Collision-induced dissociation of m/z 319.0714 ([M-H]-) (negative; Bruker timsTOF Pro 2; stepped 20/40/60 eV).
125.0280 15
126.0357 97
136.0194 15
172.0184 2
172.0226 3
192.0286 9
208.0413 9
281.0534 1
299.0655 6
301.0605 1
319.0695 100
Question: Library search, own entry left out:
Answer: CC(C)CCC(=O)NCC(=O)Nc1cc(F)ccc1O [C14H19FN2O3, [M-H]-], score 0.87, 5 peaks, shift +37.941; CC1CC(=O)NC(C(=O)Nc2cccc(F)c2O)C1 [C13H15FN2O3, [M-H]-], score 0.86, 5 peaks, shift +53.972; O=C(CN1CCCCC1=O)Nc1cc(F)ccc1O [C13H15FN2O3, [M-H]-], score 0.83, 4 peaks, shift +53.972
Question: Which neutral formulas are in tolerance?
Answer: C13H12F4N2O3 (+0.8 ppm), C9H22FN2O3PS2 (-2.1 ppm), C13H15F3N2O2S (-6.1 ppm), C14H22ClO2PS (+6.3 ppm), C13H12N4O6 (+9.3 ppm); 81 CHNOPSFCl formulas within 10 ppm
Question: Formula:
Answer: C13H12F4N2O3
Question: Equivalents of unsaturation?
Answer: 7
Question: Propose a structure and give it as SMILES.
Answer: FC(F)(F)CN1CC(C(=O)Nc2cc(F)ccc2O)CC1=O
